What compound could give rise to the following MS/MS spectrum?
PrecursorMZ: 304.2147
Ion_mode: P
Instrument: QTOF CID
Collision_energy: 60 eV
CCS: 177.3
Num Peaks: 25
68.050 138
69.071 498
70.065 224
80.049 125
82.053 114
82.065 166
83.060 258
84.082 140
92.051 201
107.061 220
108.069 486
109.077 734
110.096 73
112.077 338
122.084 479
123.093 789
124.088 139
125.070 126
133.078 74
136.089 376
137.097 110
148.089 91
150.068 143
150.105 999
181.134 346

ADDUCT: [M+H]+
FORMULA: C16H25N5O
NAME: 2,4-dimethyl-6-[4-(piperidine-1-carbonyl)piperazin-1-yl]pyrimidine
SMILES: c1c(C)nc(C)nc1N1CCN(C(=O)N2CCCCC2)CC1
